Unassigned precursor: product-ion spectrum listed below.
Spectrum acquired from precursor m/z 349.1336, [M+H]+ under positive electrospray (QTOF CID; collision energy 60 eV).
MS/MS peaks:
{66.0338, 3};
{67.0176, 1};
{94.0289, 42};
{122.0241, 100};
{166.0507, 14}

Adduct [M+H]+ -> M = 349.1336 - 1.0073 = 348.1263 Da
Mass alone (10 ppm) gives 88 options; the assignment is C16H20N4O3S, error +2.0 ppm, RDBE 9.
Candidate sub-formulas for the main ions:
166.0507 C8H8NO3+, loss of C8H13N3S
122.0241 C6H4NO2+, loss of C10H17N3OS
94.0289 C5H4NO+, loss of C11H17N3O2S
66.0338 C4H4N+, loss of C12H17N3O3S
Substructures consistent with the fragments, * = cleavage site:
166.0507 *C(=O)c1cccnc1OCCO
122.0241 *Oc1ncccc1C(*)=O
94.0289 *Oc1ncccc1*
So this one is 2-({3-[4-(4-methyl-1,3-thiazol-2-yl)piperazine-1-carbonyl]pyridin-2-yl}oxy)ethan-1-ol, C16H20N4O3S, with SMILES Cc1csc(N2CCN(C(=O)c3cccnc3OCCO)CC2)n1.
